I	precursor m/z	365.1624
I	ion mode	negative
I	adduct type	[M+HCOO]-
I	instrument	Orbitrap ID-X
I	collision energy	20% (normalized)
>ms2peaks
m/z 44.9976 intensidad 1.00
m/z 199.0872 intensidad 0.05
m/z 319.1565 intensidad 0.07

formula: C19H20N4O
groups: urea, benzene ring, pyrazole
smiles: O=C(NCc1cccc2ccccc12)NC1CCn2nccc2C1
